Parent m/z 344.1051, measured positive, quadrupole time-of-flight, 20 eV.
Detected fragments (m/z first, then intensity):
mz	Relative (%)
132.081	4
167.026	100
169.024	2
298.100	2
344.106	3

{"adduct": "[M+H]+", "formula": "C19H18ClNO3", "groups": "carboxylic acid, amide, benzene ring, aryl chloride", "name": "1-(2-chloro-4,5-dimethylbenzoyl)-1,2,3,4-tetrahydroquinoline-4-carboxylic acid", "smiles": "Cc1cc(Cl)c(C(=O)N2CCC(C(=O)O)c3ccccc32)cc1C"}
